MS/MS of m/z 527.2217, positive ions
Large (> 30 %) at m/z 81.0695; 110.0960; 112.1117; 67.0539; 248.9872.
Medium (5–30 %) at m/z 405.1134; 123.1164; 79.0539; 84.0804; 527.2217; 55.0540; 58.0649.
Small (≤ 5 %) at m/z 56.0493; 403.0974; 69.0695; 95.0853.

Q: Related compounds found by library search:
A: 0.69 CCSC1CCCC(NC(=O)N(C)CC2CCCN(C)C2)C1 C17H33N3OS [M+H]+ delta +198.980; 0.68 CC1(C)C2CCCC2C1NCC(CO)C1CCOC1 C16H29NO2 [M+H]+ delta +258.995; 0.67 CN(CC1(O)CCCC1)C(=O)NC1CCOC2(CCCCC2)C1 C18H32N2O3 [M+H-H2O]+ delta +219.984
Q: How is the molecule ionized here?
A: [M]+
Q: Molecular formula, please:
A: C30H37Cl2N2O2+
Q: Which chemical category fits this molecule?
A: Benzopyrans / 1-benzopyrans
Q: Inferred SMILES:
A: CC[N+]1(CC2=CCCCCCC2)CCC(NC(=O)C2c3cc(Cl)ccc3Oc3ccc(Cl)cc32)CC1
Q: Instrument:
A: Orbitrap ID-X
Q: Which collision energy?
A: merged NCE 20/30/60
